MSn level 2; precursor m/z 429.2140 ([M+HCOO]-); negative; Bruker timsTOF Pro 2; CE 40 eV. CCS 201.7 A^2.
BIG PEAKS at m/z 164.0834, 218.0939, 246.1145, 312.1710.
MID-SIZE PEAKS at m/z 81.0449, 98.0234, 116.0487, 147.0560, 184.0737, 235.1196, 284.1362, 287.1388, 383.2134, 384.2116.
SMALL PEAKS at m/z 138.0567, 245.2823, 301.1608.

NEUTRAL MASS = 384.2161
PRECURSOR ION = C22H29N4O5-
FRAGMENTS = 312.1710 C18H22N3O2-, 246.1145 C14H16NO3-, 235.1196 C11H15N4O2-, 218.0939 C11H12N3O2-, 164.0834 C8H10N3O-
FORMULA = C21H28N4O3
RDBE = 10
GROUPS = amide; lactam; benzene ring; imidazole
SMILES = CCOCc1ccccc1CNC(=O)C1CC(=O)N(CC)C1c1nccn1C
